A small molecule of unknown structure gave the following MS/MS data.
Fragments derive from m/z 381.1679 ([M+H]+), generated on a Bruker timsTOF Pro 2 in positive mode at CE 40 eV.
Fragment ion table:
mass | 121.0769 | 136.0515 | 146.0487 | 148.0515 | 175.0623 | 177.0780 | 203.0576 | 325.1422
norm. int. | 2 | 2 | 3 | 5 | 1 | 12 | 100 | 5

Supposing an [M+H]+ ion, M works out to 381.1679 - 1.0073 = 380.1606 Da.
100 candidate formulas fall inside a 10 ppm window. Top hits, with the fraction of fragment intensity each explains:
C16H21FN6O4 -0.5 ppm, 100%
C17H25N4O4P -1.9 ppm, 100%
C18H25ClN4O3 -2.4 ppm, 100%
C19H20N6O3 +2.5 ppm, 100%
Result: C19H20N6O3 (+2.5 ppm, RDBE 13). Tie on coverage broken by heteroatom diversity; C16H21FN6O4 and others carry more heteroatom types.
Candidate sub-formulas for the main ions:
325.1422 C16H17N6O2+, loss of C3H4O
203.0576 C9H7N4O2+, loss of C10H14N2O
177.0780 C8H9N4O+, loss of C11H12N2O2
Substructure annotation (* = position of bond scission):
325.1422 *Nc1ccc(NC(=O)c2cnn(-c3ccc(=O)[nH]n3)c2C)cc1C
203.0576 *C(=O)c1cnn(-c2ccc(=O)[nH]n2)c1C
177.0780 *c1cnn(-c2ccc(=O)[nH]n2)c1C
All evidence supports C19H20N6O3 with the connectivity c1(C)cc(NC(=O)c2cnn(-c3ccc(=O)[nH]n3)c2C)ccc1NC(=O)CC.
